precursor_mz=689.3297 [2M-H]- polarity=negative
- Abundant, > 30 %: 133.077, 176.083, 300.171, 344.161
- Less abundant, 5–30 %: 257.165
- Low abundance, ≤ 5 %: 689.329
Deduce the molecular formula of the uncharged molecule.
C18H23N3O4
Predicted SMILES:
NC(=O)N1CCc2ccc(NC(=O)C3(C(=O)O)CCCCCC3)cc21
MS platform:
Bruker timsTOF Pro 2
Collision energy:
20/40/60 eV combined
Collision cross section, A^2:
270.8
